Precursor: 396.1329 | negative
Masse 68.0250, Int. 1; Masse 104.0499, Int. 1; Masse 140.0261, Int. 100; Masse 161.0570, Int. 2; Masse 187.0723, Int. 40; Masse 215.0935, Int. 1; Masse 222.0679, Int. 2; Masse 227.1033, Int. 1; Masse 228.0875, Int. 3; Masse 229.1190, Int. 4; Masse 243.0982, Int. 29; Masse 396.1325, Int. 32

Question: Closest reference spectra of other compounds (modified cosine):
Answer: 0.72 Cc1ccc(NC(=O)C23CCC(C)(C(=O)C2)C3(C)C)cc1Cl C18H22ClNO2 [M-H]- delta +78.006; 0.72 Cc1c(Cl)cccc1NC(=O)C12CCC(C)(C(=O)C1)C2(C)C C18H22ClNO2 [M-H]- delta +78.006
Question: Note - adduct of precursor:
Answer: [M-H]-
Question: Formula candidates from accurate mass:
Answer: C15H28Cl2F3NO3 (+0.9 ppm), C17H30ClFNO2PS (-1.4 ppm), C19H20ClN7O (-4.1 ppm), C20H23F3NO2P (-4.2 ppm), C12H19F4N9S (-4.7 ppm); 64 CHNOPSFCl formulas within 5 ppm
Question: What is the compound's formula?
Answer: C19H20ClN7O
Question: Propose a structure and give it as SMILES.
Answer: c1(N2CCCC(C(=O)Nc3ccc(C)cc3Cl)C2)ccc(-n2cncn2)nn1
Question: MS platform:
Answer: Orbitrap ID-X
Question: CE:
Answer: 30% (normalized)
